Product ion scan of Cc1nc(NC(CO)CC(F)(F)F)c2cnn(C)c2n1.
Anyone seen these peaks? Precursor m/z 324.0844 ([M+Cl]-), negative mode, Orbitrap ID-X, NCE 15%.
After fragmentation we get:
strong (>30%): 288.1080 [C11H13F3N5O-]
medium (5-30%): 162.0781 [C7H8N5-] 268.1013 [C11H12F2N5O-] 324.0850
